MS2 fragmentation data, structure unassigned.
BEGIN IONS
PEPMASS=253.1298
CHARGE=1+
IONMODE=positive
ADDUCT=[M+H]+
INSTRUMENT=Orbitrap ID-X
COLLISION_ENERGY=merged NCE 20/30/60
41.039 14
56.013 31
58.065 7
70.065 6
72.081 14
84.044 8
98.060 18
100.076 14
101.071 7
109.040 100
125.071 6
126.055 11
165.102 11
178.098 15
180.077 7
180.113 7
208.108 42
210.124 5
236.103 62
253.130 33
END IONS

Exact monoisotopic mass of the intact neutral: 252.1222. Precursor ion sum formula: C11H17N4O3+. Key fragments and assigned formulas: 236.103 C11H14N3O3+, 208.108 C10H14N3O2+, 109.040 C5H5N2O+, 98.060 C5H8NO+, 56.013 C2H2NO+. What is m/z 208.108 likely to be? C10H14N3O2+. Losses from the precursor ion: H3N (ammonia) to 236.103, CH3NO (formamide (or NH3 + CO)) to 208.108. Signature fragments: 100.076 = methylene-morpholinium. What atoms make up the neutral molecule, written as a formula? C11H16N4O3. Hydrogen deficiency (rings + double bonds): 6. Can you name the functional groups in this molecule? urea, morpholine. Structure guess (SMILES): n1oc(C2CN(C(N)=O)CC(C)O2)nc1C1CC1.
